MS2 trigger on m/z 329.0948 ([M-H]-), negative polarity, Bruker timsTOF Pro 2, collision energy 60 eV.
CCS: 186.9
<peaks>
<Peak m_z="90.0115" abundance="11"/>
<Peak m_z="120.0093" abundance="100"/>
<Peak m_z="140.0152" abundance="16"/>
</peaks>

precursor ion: C17H14FN2O4-
fragments: 140.0152 C6H3FNO2-, 120.0093 C6H2NO2-, 90.0115 C6H2O-
formula: C17H15FN2O4
smiles: c1(C(=O)NCCc2ccc3c(c2)CCO3)ccc([N+](=O)[O-])cc1F
